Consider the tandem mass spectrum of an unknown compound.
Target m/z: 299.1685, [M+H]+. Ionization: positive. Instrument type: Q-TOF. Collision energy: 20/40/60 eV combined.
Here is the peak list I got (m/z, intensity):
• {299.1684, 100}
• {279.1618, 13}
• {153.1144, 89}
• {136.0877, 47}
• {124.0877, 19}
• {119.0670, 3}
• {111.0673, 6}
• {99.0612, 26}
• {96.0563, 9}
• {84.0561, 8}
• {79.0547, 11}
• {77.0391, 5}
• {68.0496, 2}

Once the [M+H]+ adduct is accounted for, M = 299.1685 - 1.0073 = 298.1612 Da.
Formula: C14H20F2N4O, +2.4 ppm, RDBE 6 (one of 22 candidates at 10 ppm).
What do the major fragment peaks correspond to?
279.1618 C14H20FN4O+, loss of hydrogen fluoride (FH)
99.0612 C6H8F+, loss of C8H13FN4O
84.0561 C3H6N3+, loss of C11H15F2NO
79.0547 C6H7+, loss of C8H14F2N4O
77.0391 C6H5+, loss of C8H16F2N4O
Portions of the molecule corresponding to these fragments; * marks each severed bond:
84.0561 *c1nnc(C)n1*
These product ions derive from Cc1nnc(CNC(=O)C2CCC(F)(F)CC2)n1C1CC1, molecular formula C14H20F2N4O.
